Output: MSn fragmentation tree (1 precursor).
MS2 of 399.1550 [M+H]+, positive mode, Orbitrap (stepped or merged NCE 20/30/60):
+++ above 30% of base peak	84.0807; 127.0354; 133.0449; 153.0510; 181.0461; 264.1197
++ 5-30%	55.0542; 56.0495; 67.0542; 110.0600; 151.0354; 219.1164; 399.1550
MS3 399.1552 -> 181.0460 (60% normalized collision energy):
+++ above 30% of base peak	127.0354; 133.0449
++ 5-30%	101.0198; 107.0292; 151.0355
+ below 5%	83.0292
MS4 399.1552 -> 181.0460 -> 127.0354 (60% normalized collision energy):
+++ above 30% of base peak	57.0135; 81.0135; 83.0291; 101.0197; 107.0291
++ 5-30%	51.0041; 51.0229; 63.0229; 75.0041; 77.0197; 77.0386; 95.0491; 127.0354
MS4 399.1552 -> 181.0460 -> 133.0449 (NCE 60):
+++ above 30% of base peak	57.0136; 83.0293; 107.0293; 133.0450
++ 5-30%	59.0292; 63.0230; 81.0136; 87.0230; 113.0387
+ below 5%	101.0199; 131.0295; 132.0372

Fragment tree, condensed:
C19H25F2N2O3S+ -(C9H18N2O2S)-> C10H7F2O+ -(C3H2O)-> C7H5F2+
C19H25F2N2O3S+ -(C9H18N2O2S)-> C10H7F2O+ -(CHFO)-> C9H6F+
- Formula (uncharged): C19H24F2N2O3S
- Structural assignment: c1(F)cccc(F)c1C1CC1C(=O)N1CCC(N2CCS(=O)(=O)CC2)CC1
